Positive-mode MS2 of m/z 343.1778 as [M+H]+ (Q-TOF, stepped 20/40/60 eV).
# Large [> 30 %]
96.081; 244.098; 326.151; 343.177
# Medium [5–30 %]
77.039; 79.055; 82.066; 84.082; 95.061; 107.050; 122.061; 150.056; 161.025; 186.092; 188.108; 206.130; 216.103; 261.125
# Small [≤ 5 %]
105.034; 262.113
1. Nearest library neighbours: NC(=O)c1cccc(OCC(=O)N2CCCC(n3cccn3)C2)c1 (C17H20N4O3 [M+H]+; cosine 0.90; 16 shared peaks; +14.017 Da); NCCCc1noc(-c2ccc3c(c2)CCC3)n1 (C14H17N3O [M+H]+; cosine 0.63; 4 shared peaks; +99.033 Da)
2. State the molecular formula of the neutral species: C18H22N4O3
3. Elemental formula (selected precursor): C18H23N4O3+
4. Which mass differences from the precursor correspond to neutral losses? H3N (ammonia) to 326.151
5. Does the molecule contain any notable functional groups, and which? amide, benzene ring, piperidine, pyrazole
6. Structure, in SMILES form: Cc1cnn(C2CCCN(C(=O)COc3cccc(C(N)=O)c3)C2)c1
7. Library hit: 3-{2-[3-(4-methyl-1H-pyrazol-1-yl)piperidin-1-yl]-2-oxoethoxy}benzamide
